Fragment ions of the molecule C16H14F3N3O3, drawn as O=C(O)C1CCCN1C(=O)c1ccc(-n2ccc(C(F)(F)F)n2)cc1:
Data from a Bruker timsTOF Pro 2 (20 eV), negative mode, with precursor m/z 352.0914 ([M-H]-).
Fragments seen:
211.049:61 211.088:9 252.075:5 278.090:3 280.070:16 306.085:11 308.101:69 352.091:100
